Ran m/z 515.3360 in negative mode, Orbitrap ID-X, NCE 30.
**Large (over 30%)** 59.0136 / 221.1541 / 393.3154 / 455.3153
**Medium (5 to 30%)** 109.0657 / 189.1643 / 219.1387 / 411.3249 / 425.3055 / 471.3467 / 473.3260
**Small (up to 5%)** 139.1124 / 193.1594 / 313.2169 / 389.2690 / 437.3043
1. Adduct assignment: [M-H]-
2. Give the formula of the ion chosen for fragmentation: C31H47O6-
3. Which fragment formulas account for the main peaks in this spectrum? 473.3260 C29H45O5-; 455.3153 C29H43O4-; 393.3154 C28H41O-; 221.1541 C14H21O2-; 59.0136 C2H3O2-
4. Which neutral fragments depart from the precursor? C2H2O (ketene) to 473.3260, C2H4O2 (acetic acid) to 455.3153
5. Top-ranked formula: C31H48O6
6. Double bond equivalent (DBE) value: 8
7. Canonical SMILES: CC(=O)OC1CC2(C)C(CC(O)C3C4(C)CCC(O)C(C)C4CCC32C)C1=C(CCC=C(C)C)C(=O)O
8. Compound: fusidic acid
